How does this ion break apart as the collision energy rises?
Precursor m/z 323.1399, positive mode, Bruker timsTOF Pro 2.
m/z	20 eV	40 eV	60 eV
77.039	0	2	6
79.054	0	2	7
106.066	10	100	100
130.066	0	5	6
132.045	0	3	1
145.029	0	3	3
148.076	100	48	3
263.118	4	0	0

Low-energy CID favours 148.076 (C9H10NO+), whereas high-energy CID favours 106.066 (C7H8N+).
Question: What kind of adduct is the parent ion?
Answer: [M+H]+
Question: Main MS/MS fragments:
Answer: 148.076 C9H10NO+; 106.066 C7H8N+
Question: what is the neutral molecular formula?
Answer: C19H18N2O3
Question: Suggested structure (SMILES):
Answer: CC(=O)Nc1ccccc1CN(C)C(=O)c1cc2ccccc2o1
